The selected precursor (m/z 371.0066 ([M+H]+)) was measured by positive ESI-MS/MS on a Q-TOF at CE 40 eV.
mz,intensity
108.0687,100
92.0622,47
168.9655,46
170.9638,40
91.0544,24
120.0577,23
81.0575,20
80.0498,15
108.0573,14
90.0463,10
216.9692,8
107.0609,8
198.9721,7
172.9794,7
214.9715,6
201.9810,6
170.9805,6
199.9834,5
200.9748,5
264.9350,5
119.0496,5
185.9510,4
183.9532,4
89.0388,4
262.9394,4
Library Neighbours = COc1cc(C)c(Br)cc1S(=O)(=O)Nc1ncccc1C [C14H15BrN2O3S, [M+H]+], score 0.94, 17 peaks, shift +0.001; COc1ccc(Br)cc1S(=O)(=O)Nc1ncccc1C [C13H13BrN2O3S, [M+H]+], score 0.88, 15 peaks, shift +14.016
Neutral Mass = 369.9987
Formula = C14H15BrN2O3S
Fragments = 168.9655 C7H6Br+, 120.0577 C8H8O+, 108.0687 C6H8N2+, 92.0622 C7H8+, 91.0544 C7H7+
Groups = methoxy, sulfonamide, benzene ring, pyridine, aryl bromide
Smiles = COc1cc(C)c(Br)cc1S(=O)(=O)Nc1cccc(C)n1
